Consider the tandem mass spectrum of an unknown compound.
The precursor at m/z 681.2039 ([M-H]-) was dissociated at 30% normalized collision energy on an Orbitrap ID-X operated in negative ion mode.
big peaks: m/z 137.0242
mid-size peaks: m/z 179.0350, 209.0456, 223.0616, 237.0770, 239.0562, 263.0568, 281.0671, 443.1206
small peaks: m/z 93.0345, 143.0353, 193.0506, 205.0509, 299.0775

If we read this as [M-H]-, the neutral should be 681.2039 + 1.0073 = 682.2112 Da.
For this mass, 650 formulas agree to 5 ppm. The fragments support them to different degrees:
C26H35N8O12P 0.0 ppm, 100%
C37H30N8O4S +0.2 ppm, 100%
C27H35ClN8O11 -0.3 ppm, 100%
C31H38O17 +0.4 ppm, 100%
Tie-break: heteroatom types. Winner C31H38O17 (+0.4 ppm, RDBE 13); runner-up C26H35N8O12P needs more element kinds.
Fragment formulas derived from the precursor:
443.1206 C19H23O12-, loss of C12H14O5
281.0671 C13H13O7-, loss of C18H24O10
239.0562 C11H11O6-, loss of C20H26O11
179.0350 C9H7O4-, loss of C22H30O13; caffeate
137.0242 C7H5O3-, loss of C24H32O14
Cleavage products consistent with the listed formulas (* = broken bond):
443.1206 *C1C(O)C(CO)OC1(CO)OC1OC(COC(=O)c2ccc(O)cc2)C(O)C(O)C1O
281.0671 *C1OC(COC(=O)c2ccc(O)cc2)C(O)C(O)C1O
239.0562 *OC(COC(=O)c1ccc(O)cc1)C(O)C(*)O
179.0350 *OC(*)COC(=O)c1ccc(O)cc1
Confirmed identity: Tenuifoliside A, C31H38O17, OCC1OC(CO)(OC2OC(COC(=O)c3ccc(O)cc3)C(O)C(O)C2O)C(OC(=O)C=Cc2cc(OC)c(OC)c(OC)c2)C1O
Likely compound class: Cinnamic acids and derivatives / Hydroxycinnamic acids and derivatives
Found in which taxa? Polygala tenuifolia, Polygala sibirica
